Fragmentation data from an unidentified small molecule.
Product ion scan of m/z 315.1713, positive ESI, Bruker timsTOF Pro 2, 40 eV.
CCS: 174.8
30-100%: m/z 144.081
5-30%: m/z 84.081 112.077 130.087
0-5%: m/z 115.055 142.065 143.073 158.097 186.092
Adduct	[M+H]+
Neutral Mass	314.1630
Precursor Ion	C18H23N2O3+
Fragments	144.081 C10H10N+, 130.087 C6H12NO2+, 112.077 C6H10NO+, 84.081 C5H10N+
Formula	C18H22N2O3
Smiles	Cc1cccc2c(CCC(=O)N3CCC(C)(C(=O)O)C3)c[nH]c12
